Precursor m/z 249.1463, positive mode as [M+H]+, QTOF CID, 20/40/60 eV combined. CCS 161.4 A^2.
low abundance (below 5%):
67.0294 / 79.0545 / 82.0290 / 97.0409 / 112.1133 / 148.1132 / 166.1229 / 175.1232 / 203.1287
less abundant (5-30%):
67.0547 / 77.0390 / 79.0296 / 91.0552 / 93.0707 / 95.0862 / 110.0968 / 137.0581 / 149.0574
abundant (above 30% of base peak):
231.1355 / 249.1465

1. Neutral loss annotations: H2O (water) to 231.1355
2. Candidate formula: C11H16N6O
3. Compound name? 1-[({[1,2,3,4]tetrazolo[1,5-b]pyridazin-6-yl}amino)methyl]cyclohexan-1-ol
4. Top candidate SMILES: c1cc2nnnn2nc1NCC1(O)CCCCC1
